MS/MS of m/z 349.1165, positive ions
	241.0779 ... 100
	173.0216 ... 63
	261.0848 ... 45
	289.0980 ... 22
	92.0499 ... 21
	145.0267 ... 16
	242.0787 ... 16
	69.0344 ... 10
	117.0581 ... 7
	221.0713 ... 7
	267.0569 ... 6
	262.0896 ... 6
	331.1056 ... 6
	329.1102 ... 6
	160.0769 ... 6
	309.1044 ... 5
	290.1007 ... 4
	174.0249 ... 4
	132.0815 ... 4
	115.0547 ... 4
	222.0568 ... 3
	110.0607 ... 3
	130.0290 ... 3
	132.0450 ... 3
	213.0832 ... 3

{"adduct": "[M+H]+", "candidate_formulas": "C20H19ClF2O (-0.1 ppm), C18H15F3N2O2 (+1.9 ppm), C10H19F3N4O4S (+3.8 ppm); 98 CHNOPSFCl formulas within 10 ppm", "formula": "C18H15F3N2O2", "precursor_ion": "C18H16F3N2O2+", "fragments": "289.0980 C18H13N2O2+; 173.0216 C8H4F3O+; 92.0499 C6H6N+", "smiles": "O=C(Nc1cccc(NC(=O)C2CC2)c1)c1ccccc1C(F)(F)F", "name": "N-(3-cyclopropaneamidophenyl)-2-(trifluoromethyl)benzamide", "instrument": "Bruker timsTOF Pro 2", "collision_energy": "40 eV", "ccs": "179.2"}
